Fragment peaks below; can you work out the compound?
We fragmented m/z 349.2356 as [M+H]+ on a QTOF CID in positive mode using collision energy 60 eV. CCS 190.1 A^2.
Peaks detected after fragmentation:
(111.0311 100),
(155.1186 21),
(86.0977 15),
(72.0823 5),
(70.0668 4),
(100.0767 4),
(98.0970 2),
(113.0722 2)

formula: C17H28N6O2
smiles: c1nc(NC(=O)N2CCCN(CCC)C(=O)C2)nn1C1CCCCC1
name: N-(1-cyclohexyl-1H-1,2,4-triazol-3-yl)-3-oxo-4-propyl-1,4-diazepane-1-carboxamide
